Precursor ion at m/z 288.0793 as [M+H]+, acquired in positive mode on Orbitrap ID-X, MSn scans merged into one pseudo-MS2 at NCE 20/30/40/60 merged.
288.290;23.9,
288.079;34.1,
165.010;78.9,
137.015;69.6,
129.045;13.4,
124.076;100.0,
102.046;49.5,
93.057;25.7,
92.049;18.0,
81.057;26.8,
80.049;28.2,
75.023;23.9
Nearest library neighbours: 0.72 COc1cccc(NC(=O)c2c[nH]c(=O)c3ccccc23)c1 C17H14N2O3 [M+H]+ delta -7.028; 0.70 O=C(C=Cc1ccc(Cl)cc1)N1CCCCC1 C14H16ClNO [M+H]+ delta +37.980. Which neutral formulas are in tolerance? C9H13F4N3OS (+1.7 ppm), C16H14ClNO2 (+2.5 ppm), C14H10F5N (-4.6 ppm); 19 CHNOPSFCl formulas within 5 ppm. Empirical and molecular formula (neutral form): C16H14ClNO2. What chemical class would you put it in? Cinnamic acid amides. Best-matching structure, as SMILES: O(C)c1cccc(NC(=O)C=Cc2ccc(Cl)cc2)c1.
